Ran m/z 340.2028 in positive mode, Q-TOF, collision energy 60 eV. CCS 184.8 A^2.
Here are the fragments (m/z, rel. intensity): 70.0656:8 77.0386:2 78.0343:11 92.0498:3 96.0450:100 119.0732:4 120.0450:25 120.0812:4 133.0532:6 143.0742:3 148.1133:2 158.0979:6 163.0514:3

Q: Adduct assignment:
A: [M+H]+
Q: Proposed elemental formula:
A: C20H25N3O2
Q: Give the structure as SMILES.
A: CCc1cccc(CC)c1NC(=O)N1CCC(Oc2cccnc2)C1
Q: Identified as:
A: N-(2,6-diethylphenyl)-3-(pyridin-3-yloxy)pyrrolidine-1-carboxamide
